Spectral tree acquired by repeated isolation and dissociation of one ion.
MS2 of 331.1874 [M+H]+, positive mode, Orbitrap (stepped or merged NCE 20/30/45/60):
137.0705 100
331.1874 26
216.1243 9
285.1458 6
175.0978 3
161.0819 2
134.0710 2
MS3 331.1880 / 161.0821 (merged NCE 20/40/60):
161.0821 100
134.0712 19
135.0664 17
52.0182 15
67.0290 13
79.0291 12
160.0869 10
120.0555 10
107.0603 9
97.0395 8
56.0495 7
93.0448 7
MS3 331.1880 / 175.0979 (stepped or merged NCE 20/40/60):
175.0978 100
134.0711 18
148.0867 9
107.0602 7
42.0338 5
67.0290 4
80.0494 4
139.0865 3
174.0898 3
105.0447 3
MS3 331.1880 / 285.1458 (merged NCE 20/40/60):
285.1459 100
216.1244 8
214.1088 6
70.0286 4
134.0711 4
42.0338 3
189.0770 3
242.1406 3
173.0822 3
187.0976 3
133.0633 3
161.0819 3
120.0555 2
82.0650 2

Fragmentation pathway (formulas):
C16H23N6O2+, minus C8H14N2O2 gives C8H9N4+
C16H23N6O2+, minus C7H12N2O2 gives C9H11N4+
C16H23N6O2+, minus C2H6O gives C14H17N6O+
FORMULA	C16H22N6O2
SMILES	CC(=O)Nc1cnn(C2CCN(C(=O)c3c(C)nn(C)c3C)C2)c1
